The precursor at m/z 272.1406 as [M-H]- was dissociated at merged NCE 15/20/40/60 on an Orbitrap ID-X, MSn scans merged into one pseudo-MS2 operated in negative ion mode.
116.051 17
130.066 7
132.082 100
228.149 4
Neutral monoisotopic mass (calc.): 273.1477
Molecular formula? C15H19N3O2
Parent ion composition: C15H18N3O2-
Assign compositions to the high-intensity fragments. 132.082 C9H10N-, 130.066 C9H8N-, 116.051 C8H6N-
Anyone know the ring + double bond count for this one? 8
Proposed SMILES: C(c1cnn(C)c1)N(C)C(C(=O)O)c1ccccc1C
